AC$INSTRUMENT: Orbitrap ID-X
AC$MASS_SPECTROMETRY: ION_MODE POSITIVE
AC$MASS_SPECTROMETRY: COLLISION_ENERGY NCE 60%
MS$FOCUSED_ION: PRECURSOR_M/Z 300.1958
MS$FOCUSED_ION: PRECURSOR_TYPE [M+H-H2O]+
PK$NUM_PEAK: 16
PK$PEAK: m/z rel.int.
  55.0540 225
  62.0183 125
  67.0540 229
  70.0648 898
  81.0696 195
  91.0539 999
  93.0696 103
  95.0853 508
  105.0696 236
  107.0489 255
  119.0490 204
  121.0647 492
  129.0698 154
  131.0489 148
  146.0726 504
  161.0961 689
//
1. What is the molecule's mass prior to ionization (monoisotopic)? 317.1991
2. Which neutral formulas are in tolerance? C19H27NO3 (0.0 ppm), C17H29F2NS (+0.7 ppm), C9H25F2N7O3 (+1.2 ppm), C12H27N7OS (-2.2 ppm), C16H28FNO4 (-3.6 ppm); 9 CHNOPSFCl formulas within 5 ppm
3. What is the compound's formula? C19H27NO3
4. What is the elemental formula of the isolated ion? C19H26NO2+
5. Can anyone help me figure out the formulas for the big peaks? 161.0961 C11H13O+; 146.0726 C10H10O+; 121.0647 C8H9O+; 107.0489 C7H7O+; 105.0696 C8H9+; 95.0853 C7H11+; 91.0539 C7H7+; 70.0648 C4H8N+
6. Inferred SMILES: COc1ccccc1C1CCCN1C(=O)CC1(O)CCCCC1
